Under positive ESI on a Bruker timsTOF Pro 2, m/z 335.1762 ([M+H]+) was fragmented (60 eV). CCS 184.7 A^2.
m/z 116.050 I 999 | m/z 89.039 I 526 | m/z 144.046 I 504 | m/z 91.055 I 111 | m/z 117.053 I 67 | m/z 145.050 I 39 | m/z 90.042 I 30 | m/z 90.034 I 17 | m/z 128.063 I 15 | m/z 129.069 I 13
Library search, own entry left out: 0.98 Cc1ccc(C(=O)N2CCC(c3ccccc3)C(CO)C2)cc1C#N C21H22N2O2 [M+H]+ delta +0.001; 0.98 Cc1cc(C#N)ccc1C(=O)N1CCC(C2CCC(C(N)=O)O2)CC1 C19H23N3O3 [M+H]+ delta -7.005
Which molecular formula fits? C21H22N2O2
Major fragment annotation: 116.050 C8H6N+, 91.055 C7H7+, 89.039 C7H5+
Which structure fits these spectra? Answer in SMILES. Cc1ccc(C(=O)N2CCCC(CO)(c3ccccc3)C2)cc1C#N
